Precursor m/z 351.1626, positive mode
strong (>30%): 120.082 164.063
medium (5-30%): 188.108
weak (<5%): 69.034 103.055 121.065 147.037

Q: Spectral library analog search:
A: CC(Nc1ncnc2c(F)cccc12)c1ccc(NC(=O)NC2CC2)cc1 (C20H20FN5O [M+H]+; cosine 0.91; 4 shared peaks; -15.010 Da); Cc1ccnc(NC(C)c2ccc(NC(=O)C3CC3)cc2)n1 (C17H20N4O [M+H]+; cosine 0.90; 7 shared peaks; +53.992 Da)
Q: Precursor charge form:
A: [M+H]+
Q: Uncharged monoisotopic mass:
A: 350.1543
Q: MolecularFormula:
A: C20H19FN4O
Q: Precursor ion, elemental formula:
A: C20H20FN4O+
Q: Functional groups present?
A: amide, benzene ring, pyrimidine, aryl fluoride
Q: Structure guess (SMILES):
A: n1cnc(NC(C)c2ccc(NC(=O)C3CC3)cc2)c2cccc(F)c12
Q: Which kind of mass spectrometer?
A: Bruker timsTOF Pro 2
Q: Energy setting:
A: 40 eV
Q: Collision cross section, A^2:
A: 194.0
